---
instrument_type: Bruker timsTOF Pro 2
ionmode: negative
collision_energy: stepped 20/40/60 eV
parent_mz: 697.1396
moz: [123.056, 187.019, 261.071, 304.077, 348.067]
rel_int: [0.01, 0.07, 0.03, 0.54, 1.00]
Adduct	[2M-H]-
Neutral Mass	349.0732
Formula	C15H15N3O5S
Groups	carboxylic acid, amide, aniline nitrogen, sulfonamide, benzene ring
Smiles	Cn1cc(S(=O)(=O)N2CC(C(=O)O)c3ccccc32)cc1C(N)=O
